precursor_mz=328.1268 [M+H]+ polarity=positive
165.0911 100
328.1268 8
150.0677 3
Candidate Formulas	C15H16F3N3O2 (+0.2 ppm), C10H22FN5O2S2 (-1.1 ppm), C13H21N5OS2 (+2.4 ppm); 29 CHNOPSFCl formulas within 5 ppm
Formula	C15H16F3N3O2
Fragments	165.0911 C10H13O2+
Groups	methoxy; benzene ring; pyrimidine; trifluoromethyl
Smiles	COc1ccc(CCNc2nccc(C(F)(F)F)n2)cc1OC
Instrument	Orbitrap ID-X
Collision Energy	NCE 20%
